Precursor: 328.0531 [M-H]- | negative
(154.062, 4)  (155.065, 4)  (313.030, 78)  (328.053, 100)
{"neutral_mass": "329.0601", "candidate_formulas": "C20H12NO2P (-0.6 ppm), C13H16ClN3O3S (+0.9 ppm), C12H16N3O4PS (+1.4 ppm); 45 CHNOPSFCl formulas within 5 ppm", "formula": "C13H16ClN3O3S", "precursor_ion": "C13H15ClN3O3S-", "fragments": "313.030 C12H12ClN3O3S-", "smiles": "c1(NS(=O)(=O)c2cn(C(C)C)cn2)ccc(OC)c(Cl)c1", "instrument": "Orbitrap ID-X", "collision_energy": "20% (normalized)"}
